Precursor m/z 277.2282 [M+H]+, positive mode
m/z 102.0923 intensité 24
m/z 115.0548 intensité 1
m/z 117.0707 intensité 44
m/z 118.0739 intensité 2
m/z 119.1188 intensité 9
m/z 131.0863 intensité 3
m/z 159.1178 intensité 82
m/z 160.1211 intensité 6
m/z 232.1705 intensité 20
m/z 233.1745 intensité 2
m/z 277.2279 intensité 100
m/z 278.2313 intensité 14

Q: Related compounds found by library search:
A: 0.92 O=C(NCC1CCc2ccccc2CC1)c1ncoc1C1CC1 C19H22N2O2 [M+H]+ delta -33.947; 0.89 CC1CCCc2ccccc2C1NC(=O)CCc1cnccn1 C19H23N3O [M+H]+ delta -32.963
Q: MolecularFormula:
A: C17H28N2O
Q: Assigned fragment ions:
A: 159.1178 C12H15+; 117.0707 C9H9+; 102.0923 C5H12NO+
Q: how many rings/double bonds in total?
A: 5
Q: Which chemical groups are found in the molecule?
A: alcohol; secondary amine; tertiary amine; benzene ring
Q: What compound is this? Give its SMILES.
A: CN(C)CC(O)CNC1CC(c2ccccc2)C1(C)C
Q: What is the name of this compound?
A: 1-[(2,2-dimethyl-3-phenylcyclobutyl)amino]-3-(dimethylamino)propan-2-ol
Q: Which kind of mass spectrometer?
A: Bruker timsTOF Pro 2
Q: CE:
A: 20 eV
Q: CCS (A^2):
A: 170.5
